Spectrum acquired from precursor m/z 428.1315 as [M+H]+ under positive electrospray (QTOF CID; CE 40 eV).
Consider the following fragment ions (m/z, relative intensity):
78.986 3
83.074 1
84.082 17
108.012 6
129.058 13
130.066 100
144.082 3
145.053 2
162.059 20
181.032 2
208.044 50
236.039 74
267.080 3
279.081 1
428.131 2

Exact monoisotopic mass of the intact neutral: 427.1236. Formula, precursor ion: C18H26N3O5S2+. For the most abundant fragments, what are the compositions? 267.080 C12H15N2O3S+, 236.039 C11H10NO3S+, 208.044 C10H10NO2S+, 162.059 C6H12NO2S+, 130.066 C9H8N+, 129.058 C9H7N+, 108.012 C2H6NO2S+, 84.082 C5H10N+. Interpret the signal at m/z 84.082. C5H10N+. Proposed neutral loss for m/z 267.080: C6H11NO2S. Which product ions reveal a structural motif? 84.082 = tetrahydropyridinium (piperidine type). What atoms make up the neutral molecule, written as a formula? C18H25N3O5S2. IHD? 8. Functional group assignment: tertiary amine, sulfonamide, benzene ring, piperidine. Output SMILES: CN(Cc1coc(-c2ccc(S(C)(=O)=O)cc2)n1)C1CCN(S(C)(=O)=O)CC1. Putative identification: 1-methanesulfonyl-N-{[2-(4-methanesulfonylphenyl)-1,3-oxazol-4-yl]methyl}-N-methylpiperidin-4-amine.
